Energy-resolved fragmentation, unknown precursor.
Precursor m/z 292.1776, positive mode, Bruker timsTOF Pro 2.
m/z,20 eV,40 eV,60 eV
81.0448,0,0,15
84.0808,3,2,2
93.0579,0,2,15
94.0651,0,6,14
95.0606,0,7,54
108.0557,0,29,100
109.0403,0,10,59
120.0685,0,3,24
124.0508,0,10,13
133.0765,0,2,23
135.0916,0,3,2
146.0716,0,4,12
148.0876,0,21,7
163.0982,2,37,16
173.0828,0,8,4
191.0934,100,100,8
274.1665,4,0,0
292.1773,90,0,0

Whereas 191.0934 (C9H11N4O+) is the most intense fragment under gentle conditions, 108.0557 (C5H6N3+) prevails under harsh ones.
Q: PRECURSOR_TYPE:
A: [M+H]+
Q: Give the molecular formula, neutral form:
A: C14H21N5O2
Q: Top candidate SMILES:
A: CCC(O)CN1CC(C)(c2nnc(-c3cn(C)cn3)o2)C1
